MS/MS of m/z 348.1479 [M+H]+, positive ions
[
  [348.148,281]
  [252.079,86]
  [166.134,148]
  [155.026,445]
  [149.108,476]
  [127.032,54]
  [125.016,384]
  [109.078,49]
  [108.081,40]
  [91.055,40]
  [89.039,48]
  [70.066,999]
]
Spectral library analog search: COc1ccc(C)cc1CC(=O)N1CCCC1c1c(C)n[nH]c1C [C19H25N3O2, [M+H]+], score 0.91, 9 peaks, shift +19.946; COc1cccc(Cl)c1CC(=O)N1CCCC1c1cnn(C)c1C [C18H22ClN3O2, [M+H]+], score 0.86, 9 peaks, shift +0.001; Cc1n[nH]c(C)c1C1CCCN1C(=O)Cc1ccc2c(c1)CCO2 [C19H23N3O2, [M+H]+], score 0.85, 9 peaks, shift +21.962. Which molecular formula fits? C18H22ClN3O2. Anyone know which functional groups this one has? amide; methoxy; benzene ring; pyrrolidine; pyrazole; aryl chloride. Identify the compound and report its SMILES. COc1cccc(Cl)c1CC(=O)N1CCCC1c1cn(C)nc1C. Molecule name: 2-(2-chloro-6-methoxyphenyl)-1-[2-(1,3-dimethyl-1H-pyrazol-4-yl)pyrrolidin-1-yl]ethan-1-one. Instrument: Bruker timsTOF Pro 2. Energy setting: 20/40/60 eV combined. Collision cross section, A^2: 179.6.
